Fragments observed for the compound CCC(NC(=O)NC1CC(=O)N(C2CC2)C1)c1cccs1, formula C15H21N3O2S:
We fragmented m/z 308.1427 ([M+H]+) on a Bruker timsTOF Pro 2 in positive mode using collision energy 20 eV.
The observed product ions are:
[96.0811 0.06] [97.0115 0.13] [101.0712 0.06] [124.0762 0.68] [125.0424 1.00] [141.1025 0.08] [167.0824 0.10] [184.1092 0.17] [224.1406 0.08] [308.1437 0.03]
